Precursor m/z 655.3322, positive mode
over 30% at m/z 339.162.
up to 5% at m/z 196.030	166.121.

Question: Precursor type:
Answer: [2M+Na]+
Question: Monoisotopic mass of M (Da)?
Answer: 316.1711
Question: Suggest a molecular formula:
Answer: C14H22F2N4O2
Question: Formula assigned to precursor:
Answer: C28H44F4N8NaO4+
Question: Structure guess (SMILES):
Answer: CC1(C)CC(O)CCN(C(=O)Nc2ccn(CC(F)F)n2)C1
Question: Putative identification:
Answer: N-[1-(2,2-difluoroethyl)-1H-pyrazol-3-yl]-5-hydroxy-3,3-dimethylazepane-1-carboxamide
Question: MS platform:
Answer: Bruker timsTOF Pro 2
Question: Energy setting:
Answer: 40 eV
Question: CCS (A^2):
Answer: 246.0
